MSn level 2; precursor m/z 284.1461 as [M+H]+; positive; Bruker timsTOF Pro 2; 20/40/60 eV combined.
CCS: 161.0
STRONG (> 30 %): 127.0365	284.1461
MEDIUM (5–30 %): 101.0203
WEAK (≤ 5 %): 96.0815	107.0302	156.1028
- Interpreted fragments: 156.1028 C8H14NO2+, 127.0365 C7H5F2+
- Top-ranked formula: C15H19F2NO2
- Double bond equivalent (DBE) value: 6
- What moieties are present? carboxylic acid, tertiary amine, benzene ring, aryl fluoride
- SMILES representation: O=C(O)CC1CCCN(Cc2ccc(F)cc2F)CC1
